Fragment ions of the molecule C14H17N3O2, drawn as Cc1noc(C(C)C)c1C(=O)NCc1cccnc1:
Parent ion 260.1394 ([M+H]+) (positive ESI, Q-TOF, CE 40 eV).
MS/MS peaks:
65.039 7
71.049 5
80.050 13
82.029 54
82.065 10
92.050 62
93.058 92
96.081 6
107.061 32
108.044 2
109.077 9
110.060 3
119.061 3
124.076 9
131.060 3
135.056 100
136.041 3
152.071 66
202.062 9
260.139 7
Ion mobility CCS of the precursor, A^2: 170.0
